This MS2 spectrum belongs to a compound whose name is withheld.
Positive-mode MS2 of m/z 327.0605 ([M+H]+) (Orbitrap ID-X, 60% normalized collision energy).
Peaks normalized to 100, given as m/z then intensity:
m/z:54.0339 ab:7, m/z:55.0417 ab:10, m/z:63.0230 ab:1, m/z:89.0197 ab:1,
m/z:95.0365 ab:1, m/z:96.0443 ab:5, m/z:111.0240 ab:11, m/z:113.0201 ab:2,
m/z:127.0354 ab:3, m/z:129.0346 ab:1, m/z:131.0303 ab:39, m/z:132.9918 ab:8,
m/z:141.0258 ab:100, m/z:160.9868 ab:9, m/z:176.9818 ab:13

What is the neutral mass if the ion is [M+H]+? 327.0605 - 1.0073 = 326.0532 Da.
Against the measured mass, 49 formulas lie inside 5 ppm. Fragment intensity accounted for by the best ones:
C9H13ClF2N6OS +1.3 ppm, 100%
C14H12F2N2O3S -1.4 ppm, 100%
C8H13F2N6O2PS +1.8 ppm, 100%
Coverage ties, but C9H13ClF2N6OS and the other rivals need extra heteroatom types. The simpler C14H12F2N2O3S is right (-1.4 ppm; RDBE 9).
Top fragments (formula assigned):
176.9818 C6H3F2O2S+, loss of C8H10N2O
160.9868 C6H3F2OS+, loss of C8H10N2O2
132.9918 C5H3F2S+, loss of C9H10N2O3
96.0443 C5H6NO+, loss of C9H7F2NO2S
55.0417 C3H5N+, loss of C11H8F2NO3S
54.0339 C3H4N+, loss of C11H9F2NO3S
Give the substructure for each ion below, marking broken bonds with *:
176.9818 *S(=O)(=O)c1cc(F)cc(F)c1
96.0443 *Oc1ccncc1
55.0417 *C1CN(*)C1
54.0339 *C1CN(*)C1
Confirmed: C1C(Oc2ccncc2)CN1S(=O)(=O)c1cc(F)cc(F)c1 (C14H12F2N2O3S).
